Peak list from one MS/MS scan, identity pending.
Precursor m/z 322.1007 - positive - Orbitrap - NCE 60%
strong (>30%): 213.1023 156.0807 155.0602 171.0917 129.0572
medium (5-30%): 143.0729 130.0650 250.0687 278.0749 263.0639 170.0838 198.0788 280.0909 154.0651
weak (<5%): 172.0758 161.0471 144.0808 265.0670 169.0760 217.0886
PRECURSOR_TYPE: [M+H]+
MolecularFormula: C18H15N3OS
Structure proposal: CC(=O)N1N=C(c2cccs2)CC1c1ccc2ncccc2c1
